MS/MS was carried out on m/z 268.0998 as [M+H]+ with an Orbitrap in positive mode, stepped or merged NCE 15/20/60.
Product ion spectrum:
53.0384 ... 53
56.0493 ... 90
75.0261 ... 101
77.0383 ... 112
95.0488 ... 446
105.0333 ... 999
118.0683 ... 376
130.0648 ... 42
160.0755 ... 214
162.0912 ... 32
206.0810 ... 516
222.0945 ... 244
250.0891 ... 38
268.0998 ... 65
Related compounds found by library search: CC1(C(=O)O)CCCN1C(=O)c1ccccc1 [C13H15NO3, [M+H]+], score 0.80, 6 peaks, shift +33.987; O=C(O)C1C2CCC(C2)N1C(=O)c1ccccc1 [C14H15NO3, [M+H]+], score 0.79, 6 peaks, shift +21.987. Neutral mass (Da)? 267.0929. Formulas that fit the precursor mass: C11H19F2NS2 (-0.7 ppm), C13H17NO3S (-1.5 ppm), C13H15ClFN3 (-5.0 ppm); 8 CHNOPSFCl formulas within 5 ppm. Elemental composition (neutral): C13H17NO3S. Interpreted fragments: 206.0810 C11H12NO3+, 118.0683 C5H12NS+, 105.0333 C7H5O+. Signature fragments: 105.0333 = benzoyl; 77.0383 = phenyl. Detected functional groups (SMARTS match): carboxylic acid, amide, thioether, benzene ring. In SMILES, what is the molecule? CCSCCC(NC(=O)c1ccccc1)C(=O)O.
